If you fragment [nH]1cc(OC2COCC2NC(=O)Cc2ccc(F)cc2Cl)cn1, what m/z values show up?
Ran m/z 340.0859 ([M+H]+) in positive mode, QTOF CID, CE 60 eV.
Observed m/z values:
mzs <- c(143.007, 116.991, 108.038, 107.061, 107.030, 85.040, 80.050)
intensities <- c(100, 3, 5, 2, 9, 4, 3)
label <- c("C7H5ClF+", NA, NA, NA, "C7H4F+", "C3H5N2O+", "C5H6N+")
